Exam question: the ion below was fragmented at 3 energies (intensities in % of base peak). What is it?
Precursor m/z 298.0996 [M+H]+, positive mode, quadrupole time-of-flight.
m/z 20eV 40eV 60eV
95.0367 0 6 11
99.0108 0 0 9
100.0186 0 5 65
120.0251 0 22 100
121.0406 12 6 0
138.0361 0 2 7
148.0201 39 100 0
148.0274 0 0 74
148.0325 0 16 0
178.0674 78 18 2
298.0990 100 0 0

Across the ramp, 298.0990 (C16H13FN3O2+) is the base peak at the low end and 120.0251 (C7H3FN+) at the high end.
fragments	178.0674 C10H9FNO+; 148.0274 C7H4N2O2+; 148.0201 C8H3FNO+; 120.0251 C7H3FN+; 100.0186 C7H2N+; 95.0367 C5H5NO+
formula	C16H12FN3O2
smiles	c1ccnc2c1N(C(=O)c1cccc(F)c1C#N)CC(C)O2
